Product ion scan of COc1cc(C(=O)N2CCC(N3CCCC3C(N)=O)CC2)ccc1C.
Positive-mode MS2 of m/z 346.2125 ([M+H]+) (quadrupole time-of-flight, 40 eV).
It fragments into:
LARGE:
149.061 [C9H9O2+]
MEDIUM:
91.055 [C7H7+]; 110.097 [C7H12N+]; 121.066 [C8H9O+]
SMALL:
135.081 [C9H11O+]
